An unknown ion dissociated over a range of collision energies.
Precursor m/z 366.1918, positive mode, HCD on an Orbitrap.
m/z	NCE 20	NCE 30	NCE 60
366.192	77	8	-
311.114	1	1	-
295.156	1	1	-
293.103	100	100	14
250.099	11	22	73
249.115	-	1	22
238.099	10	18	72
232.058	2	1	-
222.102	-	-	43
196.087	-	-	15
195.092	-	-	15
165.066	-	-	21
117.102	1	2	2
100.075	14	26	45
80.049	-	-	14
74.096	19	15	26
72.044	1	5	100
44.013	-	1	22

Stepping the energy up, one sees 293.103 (C16H13N4O2+) lose its lead to 72.044 (C3H6NO+).
Q: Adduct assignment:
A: [M+H]+
Q: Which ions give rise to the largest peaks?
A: 293.103 C16H13N4O2+, 250.099 C15H12N3O+, 249.115 C15H13N4+, 238.099 C14H12N3O+, 222.102 C14H12N3+, 196.087 C12H10N3+, 100.075 C5H10NO+, 80.049 C5H6N+
Q: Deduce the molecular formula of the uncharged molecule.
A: C20H23N5O2
Q: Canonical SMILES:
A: CCN(CC)C(=O)N1CCc2nc3cc(-c4ccccc4)[nH]n3c(=O)c2C1
